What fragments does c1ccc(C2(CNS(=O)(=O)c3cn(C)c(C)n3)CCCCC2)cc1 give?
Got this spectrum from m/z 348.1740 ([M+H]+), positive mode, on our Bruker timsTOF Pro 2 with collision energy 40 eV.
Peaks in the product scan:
SMALL PEAKS (<5%): 81.070 [C6H9+]	177.038. MID-SIZE PEAKS (5-30%): 95.086 [C7H11+]	105.070 [C8H9+]	117.071 [C9H9+]	176.050. BIG PEAKS (>30%): 91.055 [C7H7+]	159.023.
